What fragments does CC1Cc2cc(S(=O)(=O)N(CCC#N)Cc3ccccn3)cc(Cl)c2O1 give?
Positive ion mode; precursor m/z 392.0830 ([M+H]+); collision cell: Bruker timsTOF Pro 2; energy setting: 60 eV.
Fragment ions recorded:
183.021 21
167.026 47 C9H8ClO+
155.026 7 C8H8ClO+
152.003 6
149.016 4 C9H6Cl+
141.010 8 C7H6ClO+
139.031 11 C8H8Cl+
138.995 5 C7H4ClO+
137.016 5 C8H6Cl+
132.057 39
131.050 29 C9H7O+
127.031 5 C7H8Cl+
119.054 12
103.055 100 C8H7+
93.057 8 C6H7N+
92.050 12 C6H6N+
91.055 14 C7H7+
77.039 30 C6H5+
CCS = 190.9
